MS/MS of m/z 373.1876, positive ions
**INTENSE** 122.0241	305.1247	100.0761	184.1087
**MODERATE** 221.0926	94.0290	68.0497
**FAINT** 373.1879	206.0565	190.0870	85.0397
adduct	[M+H]+
formula	C19H24N4O4
fragments	305.1247 C14H17N4O4+, 221.0926 C11H13N2O3+, 184.1087 C8H14N3O2+, 122.0241 C6H4NO2+, 100.0761 C5H10NO+, 94.0290 C5H4NO+, 68.0497 C4H6N+
smiles	COC1CC(c2nnc(C)o2)N(C(=O)c2ccc(OC3CCCC3)nc2)C1
instrument	Bruker timsTOF Pro 2
collision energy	20/40/60 eV combined
ccs	192.6
